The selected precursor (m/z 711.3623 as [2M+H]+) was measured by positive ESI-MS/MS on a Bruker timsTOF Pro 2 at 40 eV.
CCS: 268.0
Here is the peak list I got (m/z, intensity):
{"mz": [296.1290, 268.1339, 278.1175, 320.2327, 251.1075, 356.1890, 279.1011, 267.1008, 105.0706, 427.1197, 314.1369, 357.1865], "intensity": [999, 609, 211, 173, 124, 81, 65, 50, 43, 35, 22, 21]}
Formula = C21H25NO4
Groups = amide, benzene ring
Smiles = C1COc2cc(CC(=O)NCc3cccc(COC(C)C)c3)ccc2O1
